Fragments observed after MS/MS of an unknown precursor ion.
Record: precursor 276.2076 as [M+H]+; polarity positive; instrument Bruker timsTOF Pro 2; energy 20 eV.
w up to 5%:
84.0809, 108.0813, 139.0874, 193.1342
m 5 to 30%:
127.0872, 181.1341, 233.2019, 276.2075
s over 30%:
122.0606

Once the [M+H]+ adduct is accounted for, M = 276.2076 - 1.0073 = 275.2003 Da.
Note: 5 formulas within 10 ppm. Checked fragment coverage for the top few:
C16H25N3O +2.0 ppm, 100%
C13H26FN3O2 -2.1 ppm, 7%
C14H30NO2P -4.0 ppm, 1%
C9H22FN9 +7.6 ppm, 2%
The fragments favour C16H25N3O (+2.0 ppm; RDBE 6).
Major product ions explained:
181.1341 C10H17N2O+, loss of C6H9N
139.0874 C7H11N2O+, loss of C9H15N
127.0872 C6H11N2O+, loss of C10H15N
122.0606 C7H8NO+, loss of C9H18N2
Thus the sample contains N-(cyclopropylmethyl)-1-(1,5-dimethyl-1H-pyrrole-2-carbonyl)piperidin-4-amine (C16H25N3O), drawn as Cc1ccc(C(=O)N2CCC(NCC3CC3)CC2)n1C.
